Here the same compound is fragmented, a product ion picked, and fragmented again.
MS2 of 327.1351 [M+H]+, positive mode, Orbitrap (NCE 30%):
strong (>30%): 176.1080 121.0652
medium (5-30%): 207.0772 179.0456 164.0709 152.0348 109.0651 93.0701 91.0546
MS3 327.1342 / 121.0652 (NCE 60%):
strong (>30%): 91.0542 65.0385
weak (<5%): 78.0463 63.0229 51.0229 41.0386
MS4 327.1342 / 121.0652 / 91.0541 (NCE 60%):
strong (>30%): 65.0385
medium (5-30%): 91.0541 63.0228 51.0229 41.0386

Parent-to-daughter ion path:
C18H19N2O4+, minus C10H10N2O3 gives C8H9O+, minus CH2O gives C7H7+
FORMULA: C18H18N2O4
SMILES: c1c(C(=O)O)cncc1C(=O)N(Cc1ccccc1OC)C1CC1
